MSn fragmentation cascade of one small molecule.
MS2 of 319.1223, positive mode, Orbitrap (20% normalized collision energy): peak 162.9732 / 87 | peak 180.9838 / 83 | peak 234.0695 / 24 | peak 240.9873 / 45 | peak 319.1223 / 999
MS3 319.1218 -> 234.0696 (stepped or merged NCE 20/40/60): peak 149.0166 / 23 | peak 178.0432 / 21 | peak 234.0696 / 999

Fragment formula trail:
C15H19N4O2S+ -(C4H7NO)-> C11H12N3OS+
ADDUCT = [M+H]+
FORMULA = C15H18N4O2S
SMILES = Cc1csc2c(N3CCOC(C(=O)NC4CC4)C3)ncnc12
NAME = N-cyclopropyl-4-{7-methylthieno[3,2-d]pyrimidin-4-yl}morpholine-2-carboxamide
